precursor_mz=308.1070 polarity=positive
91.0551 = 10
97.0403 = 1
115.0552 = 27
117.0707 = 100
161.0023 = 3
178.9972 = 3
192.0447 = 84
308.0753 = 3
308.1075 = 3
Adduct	[M+H]+
Formula	C14H17N3O3S
Smiles	Cc1onc(N)c1S(=O)(=O)N(C)C1CCc2ccccc21
Instrument	Bruker timsTOF Pro 2
Collision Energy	20/40/60 eV combined
Ccs	166.1
